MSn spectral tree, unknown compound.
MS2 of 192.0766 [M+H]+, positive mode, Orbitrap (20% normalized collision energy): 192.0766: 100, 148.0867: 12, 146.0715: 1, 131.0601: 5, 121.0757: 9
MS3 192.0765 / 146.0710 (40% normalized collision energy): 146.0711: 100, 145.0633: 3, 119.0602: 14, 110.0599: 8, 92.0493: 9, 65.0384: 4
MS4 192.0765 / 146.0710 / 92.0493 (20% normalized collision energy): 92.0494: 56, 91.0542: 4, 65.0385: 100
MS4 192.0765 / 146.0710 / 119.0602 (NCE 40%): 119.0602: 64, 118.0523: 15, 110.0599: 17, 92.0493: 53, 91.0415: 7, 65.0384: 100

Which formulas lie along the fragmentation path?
C9H10N3O2+, minus CH2O2 gives C8H8N3+, minus C2H2N2 gives C6H6N+
C9H10N3O2+, minus CH2O2 gives C8H8N3+, minus CHN gives C7H7N2+
1. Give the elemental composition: C9H9N3O2
2. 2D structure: Cc1cnc2nn(CC(=O)O)cc2c1
